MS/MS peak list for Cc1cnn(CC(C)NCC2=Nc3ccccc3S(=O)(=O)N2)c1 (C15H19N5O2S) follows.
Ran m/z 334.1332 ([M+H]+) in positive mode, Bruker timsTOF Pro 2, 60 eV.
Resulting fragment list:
65.040   6
70.066   38 = C4H8N+
77.039   8 = C6H5+
80.050   19 = C5H6N+
83.061   31 = C4H7N2+
92.050   100 = C6H6N+
95.061   34 = C5H7N2+
104.050   5 = C7H6N+
108.045   31
117.058   8 = C8H7N+
119.061   10 = C7H7N2+
123.092   26 = C7H11N2+
131.061   5 = C8H7N2+
140.017   5 = C6H6NOS+
156.011   8 = C6H6NO2S+
183.023   8
CCS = 175.7
